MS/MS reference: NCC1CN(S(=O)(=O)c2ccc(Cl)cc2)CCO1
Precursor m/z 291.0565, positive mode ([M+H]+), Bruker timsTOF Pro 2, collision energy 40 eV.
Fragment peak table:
- +++, over 30%: 111.001 / 174.963
- ++, 5 to 30%: 98.061 / 139.007 / 218.004 / 248.015
- +, up to 5%: 85.077 / 129.011
